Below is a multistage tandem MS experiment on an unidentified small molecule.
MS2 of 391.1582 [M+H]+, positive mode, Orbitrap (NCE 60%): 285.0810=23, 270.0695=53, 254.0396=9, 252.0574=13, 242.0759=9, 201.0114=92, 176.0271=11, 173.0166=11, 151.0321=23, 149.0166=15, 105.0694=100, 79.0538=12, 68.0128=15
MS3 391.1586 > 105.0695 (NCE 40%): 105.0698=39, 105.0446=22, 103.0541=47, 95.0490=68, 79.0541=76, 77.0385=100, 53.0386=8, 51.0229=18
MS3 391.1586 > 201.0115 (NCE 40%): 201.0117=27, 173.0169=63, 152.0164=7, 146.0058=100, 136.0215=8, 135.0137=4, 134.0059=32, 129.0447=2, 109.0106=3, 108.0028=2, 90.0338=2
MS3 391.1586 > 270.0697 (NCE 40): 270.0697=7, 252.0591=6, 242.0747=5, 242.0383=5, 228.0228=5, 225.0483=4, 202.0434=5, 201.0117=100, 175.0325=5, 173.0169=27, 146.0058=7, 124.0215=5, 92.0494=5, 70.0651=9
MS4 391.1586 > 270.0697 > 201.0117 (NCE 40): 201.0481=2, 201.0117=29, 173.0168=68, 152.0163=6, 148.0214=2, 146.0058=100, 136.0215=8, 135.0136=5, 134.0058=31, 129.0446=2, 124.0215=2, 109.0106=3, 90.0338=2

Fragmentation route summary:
C22H23N4OS+ -(C14H14N4OS)-> C8H9+
C22H23N4OS+ -(C12H18N2)-> C10H5N2OS+
C22H23N4OS+ -(C8H11N)-> C14H12N3OS+ -(C4H7N)-> C10H5N2OS+
Formula: C22H22N4OS
Smiles: CCCc1[nH]n(-c2nc3ccccc3s2)c(=O)c1C=NCCc1ccccc1
Name: 2-(1,3-benzothiazol-2-yl)-4-{[(2-phenylethyl)imino]methyl}-5-propyl-1,2-dihydro-3H-pyrazol-3-one
